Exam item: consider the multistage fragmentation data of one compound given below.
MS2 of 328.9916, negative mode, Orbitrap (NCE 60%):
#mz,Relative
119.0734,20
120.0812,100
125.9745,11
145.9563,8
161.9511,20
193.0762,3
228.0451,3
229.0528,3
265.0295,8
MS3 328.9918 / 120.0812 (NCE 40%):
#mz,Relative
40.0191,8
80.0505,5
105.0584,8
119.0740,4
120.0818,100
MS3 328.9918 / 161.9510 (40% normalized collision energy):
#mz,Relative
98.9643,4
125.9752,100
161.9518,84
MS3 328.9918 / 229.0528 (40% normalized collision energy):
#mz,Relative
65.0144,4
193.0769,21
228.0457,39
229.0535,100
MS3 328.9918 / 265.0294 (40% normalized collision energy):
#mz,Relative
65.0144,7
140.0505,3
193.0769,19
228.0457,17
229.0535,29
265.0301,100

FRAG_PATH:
C13H11Cl2N2O2S-, minus C5HCl2NO2S gives C8H10N-
- Ion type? [M-H]-
- Formula: C13H12Cl2N2O2S
- Inferred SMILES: Cc1cc(C)cc(NS(=O)(=O)c2cnc(Cl)c(Cl)c2)c1
